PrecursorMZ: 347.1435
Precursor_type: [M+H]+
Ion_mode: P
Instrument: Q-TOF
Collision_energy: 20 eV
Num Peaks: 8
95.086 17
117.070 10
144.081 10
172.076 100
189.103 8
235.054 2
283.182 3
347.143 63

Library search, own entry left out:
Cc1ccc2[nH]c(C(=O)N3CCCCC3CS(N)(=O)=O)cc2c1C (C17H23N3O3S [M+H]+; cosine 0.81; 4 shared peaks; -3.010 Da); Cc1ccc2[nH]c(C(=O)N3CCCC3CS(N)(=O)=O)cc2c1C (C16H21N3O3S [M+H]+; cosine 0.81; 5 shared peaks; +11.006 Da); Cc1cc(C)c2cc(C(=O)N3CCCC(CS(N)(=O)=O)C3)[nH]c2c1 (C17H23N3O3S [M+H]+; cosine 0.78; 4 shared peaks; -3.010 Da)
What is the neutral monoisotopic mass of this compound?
346.1351
Best-fit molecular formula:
C18H22N2O3S
Main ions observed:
172.076 C11H10NO+; 144.081 C10H10N+; 95.086 C7H11+
Q: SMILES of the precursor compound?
Cc1ccc(-c2nc(CNS(=O)(=O)C3CC4CCCC43)co2)cc1
Title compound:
N-{[2-(4-methylphenyl)-1,3-oxazol-4-yl]methyl}bicyclo[3.2.0]heptane-6-sulfonamide
